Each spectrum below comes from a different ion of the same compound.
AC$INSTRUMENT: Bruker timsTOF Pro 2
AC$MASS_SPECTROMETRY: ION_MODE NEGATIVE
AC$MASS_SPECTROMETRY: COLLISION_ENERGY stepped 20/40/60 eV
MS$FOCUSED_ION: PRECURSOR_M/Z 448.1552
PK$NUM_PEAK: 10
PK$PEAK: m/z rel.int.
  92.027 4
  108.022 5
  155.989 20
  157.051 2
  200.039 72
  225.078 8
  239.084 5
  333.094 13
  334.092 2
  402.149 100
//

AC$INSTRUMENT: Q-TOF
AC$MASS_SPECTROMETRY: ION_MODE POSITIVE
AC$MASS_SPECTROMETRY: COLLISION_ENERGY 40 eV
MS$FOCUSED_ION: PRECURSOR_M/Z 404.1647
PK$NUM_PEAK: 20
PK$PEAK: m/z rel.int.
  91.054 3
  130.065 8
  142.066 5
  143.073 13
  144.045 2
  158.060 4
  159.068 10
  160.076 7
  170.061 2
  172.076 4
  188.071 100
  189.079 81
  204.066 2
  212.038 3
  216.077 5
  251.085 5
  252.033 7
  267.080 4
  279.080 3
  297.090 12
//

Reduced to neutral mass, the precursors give 403.1570 from 448.1552 as [M+HCOO]-; 403.1574 from 404.1647 as [M+H]+.
{"formula": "C20H25N3O4S", "fragments": "from the [M+HCOO]- precursor, 402.149 C20H24N3O4S-", "smiles": "CN(C)S(=O)(=O)c1ccc(N2CCOCC2)c(C(=O)NCc2ccccc2)c1"}
